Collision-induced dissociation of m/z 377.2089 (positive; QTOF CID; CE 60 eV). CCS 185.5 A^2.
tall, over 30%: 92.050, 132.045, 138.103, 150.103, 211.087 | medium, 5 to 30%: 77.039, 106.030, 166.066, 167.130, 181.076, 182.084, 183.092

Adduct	[M+H]+
Neutral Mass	376.2012
Precursor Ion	C21H25N6O+
Fragments	211.087 C13H11N2O+; 183.092 C12H11N2+; 167.130 C8H15N4+; 166.066 C12H8N+; 150.103 C8H12N3+; 138.103 C7H12N3+; 132.045 C8H6NO+; 92.050 C6H6N+
Diagnostic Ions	77.039 = phenyl
Formula	C21H24N6O
Smiles	c1(NCc2cccnc2)ccccc1C(=O)NCCc1nnc2n1CCCC2
